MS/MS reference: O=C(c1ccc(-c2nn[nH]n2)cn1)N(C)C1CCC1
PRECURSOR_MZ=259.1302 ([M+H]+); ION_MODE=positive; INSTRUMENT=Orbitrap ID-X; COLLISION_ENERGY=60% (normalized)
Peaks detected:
INTENSE:
55.0540 [C4H7+] / 63.0226 [C5H3+] / 136.0504
MODERATE:
53.0384 [C4H5+] / 82.0284 [C4H4NO+] / 90.0335 [C6H4N+] / 121.0394 / 144.0555 / 159.0665 / 164.0455
FAINT:
64.0179 [C4H2N+] / 118.0397
